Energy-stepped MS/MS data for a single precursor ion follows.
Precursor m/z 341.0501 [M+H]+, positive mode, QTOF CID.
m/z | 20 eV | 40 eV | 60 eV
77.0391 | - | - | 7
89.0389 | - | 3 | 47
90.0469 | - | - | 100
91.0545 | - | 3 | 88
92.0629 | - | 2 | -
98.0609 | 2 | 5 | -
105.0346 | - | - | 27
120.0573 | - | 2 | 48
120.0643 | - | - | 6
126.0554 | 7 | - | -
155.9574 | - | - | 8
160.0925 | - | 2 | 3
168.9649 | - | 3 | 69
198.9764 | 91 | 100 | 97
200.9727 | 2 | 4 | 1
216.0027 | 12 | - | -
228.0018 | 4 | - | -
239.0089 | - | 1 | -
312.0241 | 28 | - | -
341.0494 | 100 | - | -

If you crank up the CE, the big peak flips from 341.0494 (C14H18BrN2O3+) to 90.0469 (C7H6+).
Write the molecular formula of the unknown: C14H17BrN2O3. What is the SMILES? COc1cc(Br)cc(CNC(=O)C2CCC(=O)NC2)c1.
